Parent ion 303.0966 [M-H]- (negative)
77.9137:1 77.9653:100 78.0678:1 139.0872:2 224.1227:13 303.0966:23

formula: C11H20N4O2S2
rdbe: 4
smiles: CC(C)NC1CCN(c2ncc(S(N)(=O)=O)s2)CC1
instrument: Bruker timsTOF Pro 2
collision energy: 40 eV
ccs: 181.7
